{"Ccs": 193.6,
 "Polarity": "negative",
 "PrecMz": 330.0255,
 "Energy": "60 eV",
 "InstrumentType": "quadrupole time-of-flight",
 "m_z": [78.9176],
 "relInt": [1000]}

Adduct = [M-H]-
Formula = C15H14BrN3O
Fragments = 78.9176 Br-
Rdbe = 10
Smiles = O=C(NC(c1cncc(Br)c1)C1CC1)c1ccncc1
